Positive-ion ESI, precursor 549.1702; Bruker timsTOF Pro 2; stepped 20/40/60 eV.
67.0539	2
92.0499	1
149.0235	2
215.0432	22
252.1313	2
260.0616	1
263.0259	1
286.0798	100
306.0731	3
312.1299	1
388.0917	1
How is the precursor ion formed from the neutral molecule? [2M+Na]+. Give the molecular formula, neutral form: C12H13N3O4. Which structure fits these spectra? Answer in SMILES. CC(NC(=O)Cn1c(=O)[nH]c2ccccc21)C(=O)O. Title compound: (2S)-2-[2-(2-oxo-2,3-dihydro-1H-1,3-benzodiazol-1-yl)acetamido]propanoic acid.
